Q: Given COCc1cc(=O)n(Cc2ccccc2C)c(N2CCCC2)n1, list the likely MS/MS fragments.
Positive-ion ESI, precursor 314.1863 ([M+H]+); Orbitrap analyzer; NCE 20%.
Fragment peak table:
tall, > 30 %: 105.070, 210.124, 314.186. medium, 5–30 %: 218.129. short, ≤ 5 %: 258.135.
